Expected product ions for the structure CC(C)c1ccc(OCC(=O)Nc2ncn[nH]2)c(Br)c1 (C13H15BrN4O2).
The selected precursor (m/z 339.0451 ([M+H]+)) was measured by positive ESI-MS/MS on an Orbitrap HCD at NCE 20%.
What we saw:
84.043 (3), 85.051 (36), 91.054 (2), 97.051 (25), 111.030 (2), 125.046 (38), 126.054 (15), 227.007 (13), 296.999 (3), 311.050 (2), 321.034 (4), 339.045 (100)
